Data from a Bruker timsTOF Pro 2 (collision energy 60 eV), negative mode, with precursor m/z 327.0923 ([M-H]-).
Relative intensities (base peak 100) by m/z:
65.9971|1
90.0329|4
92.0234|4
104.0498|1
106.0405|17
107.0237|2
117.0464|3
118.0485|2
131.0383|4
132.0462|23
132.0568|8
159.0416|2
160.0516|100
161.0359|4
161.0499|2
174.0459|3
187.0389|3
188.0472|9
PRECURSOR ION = C16H15N4O2S-
FRAGMENTS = 188.0472 C9H6N3O2-, 160.0516 C8H6N3O-, 106.0405 C5H4N3-
FORMULA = C16H16N4O2S
RDBE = 11
GROUPS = amide, thiophene, pyrazole, pyrimidine
SMILES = Cc1[nH]c2ccnn2c(=O)c1CC(=O)N1CCc2sccc2C1
